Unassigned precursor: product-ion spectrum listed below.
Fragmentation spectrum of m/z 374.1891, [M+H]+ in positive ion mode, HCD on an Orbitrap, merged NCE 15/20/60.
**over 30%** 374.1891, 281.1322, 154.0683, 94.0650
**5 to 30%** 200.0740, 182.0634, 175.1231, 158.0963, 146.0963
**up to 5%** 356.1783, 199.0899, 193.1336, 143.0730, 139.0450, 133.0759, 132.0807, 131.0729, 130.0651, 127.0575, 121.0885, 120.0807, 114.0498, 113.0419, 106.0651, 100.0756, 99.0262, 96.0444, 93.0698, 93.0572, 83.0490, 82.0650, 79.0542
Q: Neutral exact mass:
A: 373.1824
Q: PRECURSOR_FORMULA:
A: C20H28N3O2S+
Q: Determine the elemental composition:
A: C20H27N3O2S
Q: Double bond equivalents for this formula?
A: 9
Q: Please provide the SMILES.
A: n1c(CC(=O)N2CCC(O)(Cc3ccncc3)CC2)sc(C)c1C(C)C
